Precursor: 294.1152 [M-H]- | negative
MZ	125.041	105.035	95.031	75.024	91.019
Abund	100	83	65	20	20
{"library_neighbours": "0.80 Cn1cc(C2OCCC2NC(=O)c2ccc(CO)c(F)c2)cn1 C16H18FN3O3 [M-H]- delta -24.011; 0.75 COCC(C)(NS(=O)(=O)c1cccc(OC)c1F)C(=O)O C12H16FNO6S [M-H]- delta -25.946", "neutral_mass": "295.1220", "formula": "C15H18FNO4", "smiles": "COc1cccc(C(=O)N(CC(C)C(=O)O)C2CC2)c1F", "instrument": "Bruker timsTOF Pro 2", "collision_energy": "40 eV", "ccs": "169.8"}
